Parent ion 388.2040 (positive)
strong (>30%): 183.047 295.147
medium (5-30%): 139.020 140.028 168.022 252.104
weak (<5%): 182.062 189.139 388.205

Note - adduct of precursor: [M+H]+
Predicted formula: C21H26FN3O3
Formula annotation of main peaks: 252.104 C13H15FNO3+; 183.047 C9H8FO3+; 139.020 C7H4FO2+
What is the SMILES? COc1ccc(F)c(C(=O)NC2CCN(CCc3ccncc3)CC2)c1OC
Which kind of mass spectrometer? Bruker timsTOF Pro 2
Collision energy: 20/40/60 eV combined
Collision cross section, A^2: 189.5
